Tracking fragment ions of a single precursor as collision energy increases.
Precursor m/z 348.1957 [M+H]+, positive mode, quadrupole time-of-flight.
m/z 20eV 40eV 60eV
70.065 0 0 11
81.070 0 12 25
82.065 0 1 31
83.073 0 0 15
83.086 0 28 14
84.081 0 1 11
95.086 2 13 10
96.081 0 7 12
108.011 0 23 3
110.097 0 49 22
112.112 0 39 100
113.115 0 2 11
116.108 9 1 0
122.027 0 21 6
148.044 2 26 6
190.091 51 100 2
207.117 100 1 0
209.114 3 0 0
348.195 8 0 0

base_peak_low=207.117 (C8H19N2O2S+); base_peak_high=112.112 (C7H14N+)
Product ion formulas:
207.117 C8H19N2O2S+, 190.091 C8H16NO2S+, 148.044 C5H10NO2S+, 122.027 C3H8NO2S+, 112.112 C7H14N+, 110.097 C7H12N+, 108.011 C2H6NO2S+, 96.081 C6H10N+
Candidate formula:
C15H29N3O4S
In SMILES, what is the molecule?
C1CC(NC(=O)NC2CCN(S(C)(=O)=O)CC2CC)CCC1O
